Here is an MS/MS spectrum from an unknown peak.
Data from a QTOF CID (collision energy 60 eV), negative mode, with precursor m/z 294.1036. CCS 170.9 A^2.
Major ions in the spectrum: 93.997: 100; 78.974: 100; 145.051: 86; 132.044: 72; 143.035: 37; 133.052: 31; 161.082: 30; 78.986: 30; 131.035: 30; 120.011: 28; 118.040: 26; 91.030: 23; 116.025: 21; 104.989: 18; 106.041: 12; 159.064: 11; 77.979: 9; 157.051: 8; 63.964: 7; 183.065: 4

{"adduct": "[M-H]-", "formula": "C12H17N5O2S", "smiles": "c12cc[nH]c1ncnc2N1CCC(NS(C)(=O)=O)CC1"}
